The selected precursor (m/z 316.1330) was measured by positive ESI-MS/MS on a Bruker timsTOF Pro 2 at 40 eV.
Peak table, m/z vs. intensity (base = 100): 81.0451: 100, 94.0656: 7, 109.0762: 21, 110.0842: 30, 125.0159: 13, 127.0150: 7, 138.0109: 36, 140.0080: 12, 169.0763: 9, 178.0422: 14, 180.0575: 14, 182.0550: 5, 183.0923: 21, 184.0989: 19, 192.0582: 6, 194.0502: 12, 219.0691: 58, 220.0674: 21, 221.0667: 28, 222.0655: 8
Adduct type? [M+H]+. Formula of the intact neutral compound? C16H18ClN5. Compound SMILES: CC(C)c1c(NCc2cn[nH]c2)cnn1-c1ccccc1Cl.
